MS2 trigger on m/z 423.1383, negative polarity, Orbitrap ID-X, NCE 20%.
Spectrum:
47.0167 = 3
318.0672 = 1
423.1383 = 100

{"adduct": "[M-H]-", "formula": "C23H24N2O4S", "smiles": "CN(C)S(=O)(=O)c1ccc(NC(=O)c2ccc(OCCc3ccccc3)cc2)cc1"}
